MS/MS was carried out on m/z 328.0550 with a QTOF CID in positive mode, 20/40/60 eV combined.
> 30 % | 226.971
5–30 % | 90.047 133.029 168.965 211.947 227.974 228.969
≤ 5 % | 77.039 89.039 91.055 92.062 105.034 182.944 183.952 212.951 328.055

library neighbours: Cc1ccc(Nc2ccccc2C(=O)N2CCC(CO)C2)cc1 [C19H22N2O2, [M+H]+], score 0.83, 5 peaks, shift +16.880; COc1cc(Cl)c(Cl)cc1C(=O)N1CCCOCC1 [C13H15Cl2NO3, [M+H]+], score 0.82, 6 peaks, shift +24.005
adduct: [M+H]+
neutral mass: 327.0470
formula: C14H18BrNO3
precursor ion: C14H19BrNO3+
fragments: 226.971 C9H8BrO2+; 211.947 C8H5BrO2+; 168.965 C7H6Br+; 91.055 C7H7+; 90.047 C7H6+
rdbe: 6
smiles: COc1c(Br)ccc(C)c1C(=O)NCC1CCCO1
